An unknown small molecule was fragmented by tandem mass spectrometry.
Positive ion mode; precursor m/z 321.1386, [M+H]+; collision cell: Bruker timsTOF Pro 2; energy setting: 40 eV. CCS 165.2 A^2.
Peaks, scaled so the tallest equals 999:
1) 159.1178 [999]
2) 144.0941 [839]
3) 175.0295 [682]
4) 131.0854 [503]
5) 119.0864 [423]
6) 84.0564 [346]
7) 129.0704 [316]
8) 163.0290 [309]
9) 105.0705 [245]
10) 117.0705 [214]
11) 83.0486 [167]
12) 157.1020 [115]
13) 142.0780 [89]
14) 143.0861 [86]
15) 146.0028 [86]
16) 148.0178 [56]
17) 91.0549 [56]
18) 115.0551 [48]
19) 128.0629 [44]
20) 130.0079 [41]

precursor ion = C15H21N4O2S+
formula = C15H20N4O2S
smiles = Cc1ccc(C2CCN(S(=O)(=O)c3nncn3C)C2)c(C)c1
